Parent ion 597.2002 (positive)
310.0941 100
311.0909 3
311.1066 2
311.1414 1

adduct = [2M+Na]+
formula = C10H17N5O3S
instrument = Bruker timsTOF Pro 2
collision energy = 20 eV
